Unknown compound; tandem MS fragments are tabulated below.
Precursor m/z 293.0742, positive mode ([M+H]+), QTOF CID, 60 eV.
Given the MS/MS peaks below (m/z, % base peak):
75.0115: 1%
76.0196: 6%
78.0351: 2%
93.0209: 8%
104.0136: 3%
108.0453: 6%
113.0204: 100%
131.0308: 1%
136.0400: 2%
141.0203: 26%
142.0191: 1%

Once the [M+H]+ adduct is accounted for, M = 293.0742 - 1.0073 = 292.0669 Da.
Accurate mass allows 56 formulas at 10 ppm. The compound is C14H10F2N2O3 (+3.3 ppm, 10 rings plus double bonds).
Annotated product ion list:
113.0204 C6H3F2+, loss of C8H8N2O3
93.0209 C5H3NO+, loss of C9H8F2NO2
Observed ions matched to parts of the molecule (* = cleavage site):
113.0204 *c1cc(F)cc(F)c1
Final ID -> c1(NC(=O)c2cc(F)cc(F)c2)cc(C(=O)OC)ccn1 | C14H10F2N2O3
